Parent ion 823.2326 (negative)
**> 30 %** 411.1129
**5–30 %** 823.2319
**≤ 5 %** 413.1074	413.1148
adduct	[2M-H]-
neutral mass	412.1205
formula	C20H20N4O4S
precursor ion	C40H39N8O8S2-
instrument	Bruker timsTOF Pro 2
collision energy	20 eV
ccs	265.6
